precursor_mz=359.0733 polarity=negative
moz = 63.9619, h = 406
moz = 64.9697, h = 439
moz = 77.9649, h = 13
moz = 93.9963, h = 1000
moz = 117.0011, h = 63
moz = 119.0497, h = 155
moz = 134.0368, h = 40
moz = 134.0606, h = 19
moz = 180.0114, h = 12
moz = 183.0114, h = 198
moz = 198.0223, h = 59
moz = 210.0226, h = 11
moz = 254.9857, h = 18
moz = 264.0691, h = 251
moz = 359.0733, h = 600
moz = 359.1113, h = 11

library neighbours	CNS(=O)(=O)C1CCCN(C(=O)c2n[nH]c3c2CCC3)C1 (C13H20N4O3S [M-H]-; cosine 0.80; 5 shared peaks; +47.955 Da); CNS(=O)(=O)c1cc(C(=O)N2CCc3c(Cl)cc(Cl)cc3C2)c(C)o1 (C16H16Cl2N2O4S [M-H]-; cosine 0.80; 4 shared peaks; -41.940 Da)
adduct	[M-H]-
neutral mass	360.0814
formula	C14H20N2O5S2
fragments	264.0691 C13H14NO3S-; 198.0223 C8H8NO3S-; 183.0114 C8H7O3S-; 119.0497 C8H7O-; 117.0011 C4H5O2S-; 93.9963 CH4NO2S-; 64.9697 HO2S-; 63.9619 O2S-
smiles	CNS(=O)(=O)C1CCN(S(=O)(=O)c2cccc3c2OCC3)CC1
instrument	Orbitrap ID-X
collision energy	stepped or merged NCE 20/30/60
